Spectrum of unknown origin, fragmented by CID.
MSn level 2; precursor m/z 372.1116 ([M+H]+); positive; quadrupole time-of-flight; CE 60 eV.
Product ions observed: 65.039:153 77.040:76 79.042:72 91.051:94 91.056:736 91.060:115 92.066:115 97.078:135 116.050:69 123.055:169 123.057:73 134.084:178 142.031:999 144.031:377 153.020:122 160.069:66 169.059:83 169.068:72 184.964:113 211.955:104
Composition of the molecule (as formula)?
C19H18ClN3O3
Structure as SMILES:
CC(=O)Nc1ccc(NC2CC(=O)N(Cc3ccccc3)C2=O)cc1Cl
Which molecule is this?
N-{4-[(1-benzyl-2,5-dioxopyrrolidin-3-yl)amino]-2-chlorophenyl}acetamide
